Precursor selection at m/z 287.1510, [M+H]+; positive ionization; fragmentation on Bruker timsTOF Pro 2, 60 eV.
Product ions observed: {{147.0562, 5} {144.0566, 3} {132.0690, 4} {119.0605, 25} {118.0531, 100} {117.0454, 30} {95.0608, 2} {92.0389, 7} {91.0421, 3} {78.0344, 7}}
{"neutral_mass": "286.1430", "precursor_ion": "C15H19N4O2+", "fragments": "119.0605 C7H7N2+; 118.0531 C7H6N2+; 117.0454 C7H5N2+; 92.0389 C5H4N2+; 78.0344 C5H4N+", "formula": "C15H18N4O2", "rdbe": "9", "groups": "amide; lactam; pyridine; piperazine; imidazole", "smiles": "CCCC1C(=O)NCCN1C(=O)c1ccc2nccn2c1"}
